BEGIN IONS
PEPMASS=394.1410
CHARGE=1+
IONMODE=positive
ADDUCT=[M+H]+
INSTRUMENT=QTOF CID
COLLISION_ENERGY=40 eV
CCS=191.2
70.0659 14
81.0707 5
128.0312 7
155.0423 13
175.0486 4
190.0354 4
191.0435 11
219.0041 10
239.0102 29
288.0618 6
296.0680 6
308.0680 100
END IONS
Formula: C16H22F3N3O3S
Smiles: O=S(=O)(c1cnc(NCCC2(O)CCC2)c(C(F)(F)F)c1)N1CCCC1
